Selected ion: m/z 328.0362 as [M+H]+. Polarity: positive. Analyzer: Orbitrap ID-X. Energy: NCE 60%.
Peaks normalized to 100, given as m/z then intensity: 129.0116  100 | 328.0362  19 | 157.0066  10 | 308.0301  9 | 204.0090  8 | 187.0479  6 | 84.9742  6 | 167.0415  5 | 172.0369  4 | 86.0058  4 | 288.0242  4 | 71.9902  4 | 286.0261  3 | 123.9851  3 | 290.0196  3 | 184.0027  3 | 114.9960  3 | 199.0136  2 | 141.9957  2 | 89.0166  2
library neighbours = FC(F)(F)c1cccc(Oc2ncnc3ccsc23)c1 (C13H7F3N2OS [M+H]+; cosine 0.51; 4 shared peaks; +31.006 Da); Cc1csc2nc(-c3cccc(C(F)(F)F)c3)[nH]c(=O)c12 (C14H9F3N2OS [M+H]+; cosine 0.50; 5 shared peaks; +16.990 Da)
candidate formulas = C13H8F3N3O2S (0.0 ppm), C16H10NO5P (-2.2 ppm), C9H12Cl2FN5O3 (-3.7 ppm); 43 CHNOPSFCl formulas within 5 ppm
formula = C13H8F3N3O2S
smiles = O=c1cc(O)[nH]c2nc(Nc3cccc(C(F)(F)F)c3)sc12
